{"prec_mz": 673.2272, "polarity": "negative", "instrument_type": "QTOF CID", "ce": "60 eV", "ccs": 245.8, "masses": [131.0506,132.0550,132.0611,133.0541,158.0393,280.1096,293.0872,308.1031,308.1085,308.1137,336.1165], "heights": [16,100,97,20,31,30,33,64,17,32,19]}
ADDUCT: [2M-H]-
FORMULA: C17H15N5O3
FRAGMENTS: 131.0506 C9H7O-
SMILES: O=C(CCc1ccc2c(c1)OCO2)Nc1cccc(-n2cnnn2)c1
